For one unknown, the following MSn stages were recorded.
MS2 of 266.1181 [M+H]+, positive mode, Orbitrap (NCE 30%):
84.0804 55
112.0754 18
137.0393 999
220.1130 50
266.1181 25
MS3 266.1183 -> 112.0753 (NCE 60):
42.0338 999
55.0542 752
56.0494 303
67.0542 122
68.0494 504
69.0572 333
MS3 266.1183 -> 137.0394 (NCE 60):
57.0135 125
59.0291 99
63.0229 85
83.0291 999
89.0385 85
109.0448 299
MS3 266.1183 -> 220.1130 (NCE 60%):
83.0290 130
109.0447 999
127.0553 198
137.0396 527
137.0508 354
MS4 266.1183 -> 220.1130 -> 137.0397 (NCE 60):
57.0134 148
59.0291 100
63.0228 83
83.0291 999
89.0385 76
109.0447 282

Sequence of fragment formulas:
C14H17FNO3+ -(C8H7FO2)-> C6H10NO+
C14H17FNO3+ -(C6H11NO2)-> C8H6FO+
C14H17FNO3+ -(CH2O2)-> C13H15FNO+ -(C5H9N)-> C8H6FO+
So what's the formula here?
C14H16FNO3
SMILES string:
Cc1ccc(C(=O)N2CCC(C)(C(=O)O)C2)cc1F
